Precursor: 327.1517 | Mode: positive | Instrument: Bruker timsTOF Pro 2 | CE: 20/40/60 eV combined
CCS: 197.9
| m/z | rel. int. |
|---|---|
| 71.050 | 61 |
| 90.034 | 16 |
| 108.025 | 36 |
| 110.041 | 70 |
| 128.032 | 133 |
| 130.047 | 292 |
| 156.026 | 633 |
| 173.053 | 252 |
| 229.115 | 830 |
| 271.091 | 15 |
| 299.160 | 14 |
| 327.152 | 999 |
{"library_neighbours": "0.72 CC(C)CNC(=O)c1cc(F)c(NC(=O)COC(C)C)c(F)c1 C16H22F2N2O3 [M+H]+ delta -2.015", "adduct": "[M+H]+", "formula": "C16H20F2N2O3", "smiles": "CC(C)CNC(=O)c1cc(F)c(NC(=O)C2CCCO2)c(F)c1", "name": "N-{2,6-difluoro-4-[(2-methylpropyl)carbamoyl]phenyl}oxolane-2-carboxamide"}
